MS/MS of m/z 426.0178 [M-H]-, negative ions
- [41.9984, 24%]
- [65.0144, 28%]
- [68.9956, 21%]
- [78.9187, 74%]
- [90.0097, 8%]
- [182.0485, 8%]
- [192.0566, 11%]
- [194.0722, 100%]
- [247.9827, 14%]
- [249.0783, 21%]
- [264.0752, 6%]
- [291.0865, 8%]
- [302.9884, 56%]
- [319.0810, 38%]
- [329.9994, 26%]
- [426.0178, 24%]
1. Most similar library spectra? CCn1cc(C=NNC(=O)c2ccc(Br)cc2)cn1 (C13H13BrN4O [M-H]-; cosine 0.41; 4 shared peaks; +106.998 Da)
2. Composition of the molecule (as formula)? C16H13BrF3N5O
3. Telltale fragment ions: 78.9187 = bromide; 41.9984 = cyanate
4. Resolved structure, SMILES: N#CCNC(=O)c1nn2c(c1Br)NC(c1ccccc1)CC2C(F)(F)F
5. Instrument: Orbitrap ID-X, MSn scans merged into one pseudo-MS2
6. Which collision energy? stepped or merged NCE 20/30/40/60
